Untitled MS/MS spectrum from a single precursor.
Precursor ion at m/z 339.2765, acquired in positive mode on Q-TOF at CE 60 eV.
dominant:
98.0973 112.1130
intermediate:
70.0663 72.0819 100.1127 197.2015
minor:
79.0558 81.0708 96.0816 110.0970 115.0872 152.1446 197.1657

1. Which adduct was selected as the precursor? [M+H]+
2. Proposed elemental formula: C18H34N4O2
3. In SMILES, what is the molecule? CCCC(NC(N)=O)C(=O)N1CCCC(CN2CCC(C)CC2)C1
